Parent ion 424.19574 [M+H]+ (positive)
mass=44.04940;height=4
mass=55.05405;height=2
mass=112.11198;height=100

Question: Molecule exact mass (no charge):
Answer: 423.1882
Question: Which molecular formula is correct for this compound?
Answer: C20H24F3N5O2
Question: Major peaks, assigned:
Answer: 112.11198 C7H14N+, 44.04940 C2H6N+
Question: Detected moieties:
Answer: amide, tertiary amine, benzene ring, piperidine, pyrazole, aryl fluoride
Question: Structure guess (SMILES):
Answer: CC1CCCCN1CC(=O)Nc1ccc(F)c(NC(=O)c2cnn(C)c2C(F)F)c1
Question: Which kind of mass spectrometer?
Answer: Orbitrap ID-X
Question: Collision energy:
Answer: NCE 45
